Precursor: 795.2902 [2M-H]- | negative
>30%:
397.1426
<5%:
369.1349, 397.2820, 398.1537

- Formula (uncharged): C22H18N6O2
- 2D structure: O=C(NCc1ccncc1)c1ccc(NC(=O)c2cccc(-n3ccnn3)c2)cc1
- Which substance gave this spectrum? N-(4-{[(pyridin-4-yl)methyl]carbamoyl}phenyl)-3-(1H-1,2,3-triazol-1-yl)benzamide
- MS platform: Bruker timsTOF Pro 2
- Collision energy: 40 eV
- CCS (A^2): 287.2
